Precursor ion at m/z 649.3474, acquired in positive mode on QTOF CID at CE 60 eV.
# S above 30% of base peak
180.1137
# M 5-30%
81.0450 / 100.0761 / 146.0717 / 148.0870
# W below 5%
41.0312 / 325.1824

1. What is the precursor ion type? [2M+H]+
2. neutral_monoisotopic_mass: 324.1699
3. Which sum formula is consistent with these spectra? C17H20N6O
4. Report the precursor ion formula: C34H41N12O2+
5. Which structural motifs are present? methoxy; tertiary amine; pyridine; pyrrolidine; imidazole; pyrazole
6. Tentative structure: COC1CC(c2nc(-c3cccnc3)c[nH]2)N(Cc2ccn[nH]2)C1
